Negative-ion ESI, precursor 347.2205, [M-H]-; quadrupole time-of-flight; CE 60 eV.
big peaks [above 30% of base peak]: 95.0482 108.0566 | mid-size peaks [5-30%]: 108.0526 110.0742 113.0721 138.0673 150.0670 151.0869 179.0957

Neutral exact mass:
348.2274
Which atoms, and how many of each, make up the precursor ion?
C17H27N6O2-
Assign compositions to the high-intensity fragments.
179.0957 C8H11N4O-; 151.0869 C8H11N2O-; 138.0673 C6H8N3O-; 110.0742 C5H8N3-; 108.0566 C5H6N3-
Fragment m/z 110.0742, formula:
C5H8N3-
Neutral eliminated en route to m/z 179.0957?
C9H16N2O
From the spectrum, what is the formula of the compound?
C17H28N6O2
How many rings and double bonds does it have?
7
Groups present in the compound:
amide, tertiary amine, urea, piperidine, pyrazole
Resolved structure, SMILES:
c1(NC(=O)CN2CCC(N3CCN(CC)C3=O)CC2)cc(C)nn1C
